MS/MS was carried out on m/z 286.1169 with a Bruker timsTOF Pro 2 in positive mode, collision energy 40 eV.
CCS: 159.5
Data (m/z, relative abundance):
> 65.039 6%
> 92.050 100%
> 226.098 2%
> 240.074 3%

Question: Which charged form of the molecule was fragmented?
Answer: [M+H]+
Question: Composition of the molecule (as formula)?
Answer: C13H14F3N3O
Question: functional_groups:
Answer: alcohol, pyridine, pyrazole, trifluoromethyl
Question: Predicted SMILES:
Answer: C(c1ccccn1)n1cc(CCCO)c(C(F)(F)F)n1
